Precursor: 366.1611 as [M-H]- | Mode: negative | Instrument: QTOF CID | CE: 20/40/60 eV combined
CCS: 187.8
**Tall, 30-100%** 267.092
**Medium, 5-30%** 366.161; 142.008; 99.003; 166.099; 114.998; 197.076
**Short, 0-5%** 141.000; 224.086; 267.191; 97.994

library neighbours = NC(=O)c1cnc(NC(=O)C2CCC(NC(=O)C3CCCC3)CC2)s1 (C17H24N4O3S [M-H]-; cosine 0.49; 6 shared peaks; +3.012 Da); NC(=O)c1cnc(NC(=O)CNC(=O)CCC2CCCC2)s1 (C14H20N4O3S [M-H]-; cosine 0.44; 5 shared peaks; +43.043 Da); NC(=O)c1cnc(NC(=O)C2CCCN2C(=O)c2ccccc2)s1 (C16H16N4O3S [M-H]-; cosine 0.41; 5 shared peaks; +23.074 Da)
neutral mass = 367.1678
formula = C16H25N5O3S
groups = amide, urea, piperidine, thiazole
smiles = CC(C)CNC(=O)N1CCCC(CC(=O)Nc2ncc(C(N)=O)s2)C1
